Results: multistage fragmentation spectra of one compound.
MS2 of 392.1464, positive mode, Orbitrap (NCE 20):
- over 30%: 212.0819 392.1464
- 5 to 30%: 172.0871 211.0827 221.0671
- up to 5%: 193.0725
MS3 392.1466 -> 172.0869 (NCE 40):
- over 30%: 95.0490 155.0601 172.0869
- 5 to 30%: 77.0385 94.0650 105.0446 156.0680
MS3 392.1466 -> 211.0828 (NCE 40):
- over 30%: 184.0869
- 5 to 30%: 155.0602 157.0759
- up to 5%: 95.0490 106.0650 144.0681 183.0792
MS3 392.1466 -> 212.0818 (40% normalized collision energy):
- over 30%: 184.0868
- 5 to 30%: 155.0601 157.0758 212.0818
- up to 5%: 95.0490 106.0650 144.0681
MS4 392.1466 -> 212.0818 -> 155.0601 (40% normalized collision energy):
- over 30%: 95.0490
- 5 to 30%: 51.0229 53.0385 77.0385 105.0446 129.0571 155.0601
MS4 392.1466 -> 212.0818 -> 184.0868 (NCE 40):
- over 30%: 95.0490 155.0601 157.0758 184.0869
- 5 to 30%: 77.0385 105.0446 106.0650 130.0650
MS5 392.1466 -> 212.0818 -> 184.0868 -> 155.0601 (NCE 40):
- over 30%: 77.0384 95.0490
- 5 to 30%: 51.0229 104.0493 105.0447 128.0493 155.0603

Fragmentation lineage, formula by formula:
C19H18N7O3+ -(C9H8N4O3)-> C10H10N3+
C19H18N7O3+ -(C7H8N4O2)-> C12H10N3O+ -(C2H3NO)-> C10H7N2+
C19H18N7O3+ -(C7H8N4O2)-> C12H10N3O+ -(CO)-> C11H10N3+ -(CH3N)-> C10H7N2+
ADDUCT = [M+H]+
FORMULA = C19H17N7O3
SMILES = Cn1c(=O)c2c(ncn2CC(=O)Nc2ccc(-c3ccccc3)nn2)n(C)c1=O
